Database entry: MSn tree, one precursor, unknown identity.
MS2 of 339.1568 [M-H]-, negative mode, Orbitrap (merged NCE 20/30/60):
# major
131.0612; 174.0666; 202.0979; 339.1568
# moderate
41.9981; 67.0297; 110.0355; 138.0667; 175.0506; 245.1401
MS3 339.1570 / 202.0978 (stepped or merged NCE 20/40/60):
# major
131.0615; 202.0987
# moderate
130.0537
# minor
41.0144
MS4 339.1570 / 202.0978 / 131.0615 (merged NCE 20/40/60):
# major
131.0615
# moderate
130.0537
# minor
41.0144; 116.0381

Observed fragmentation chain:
C17H19N6O2-, minus C6H7N3O gives C11H12N3O-, minus C3H5NO gives C8H7N2-
{"formula": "C17H20N6O2", "smiles": "CCN(CCNC(=O)c1ccn[nH]1)C(=O)c1cc(C)cc2cn[nH]c12"}
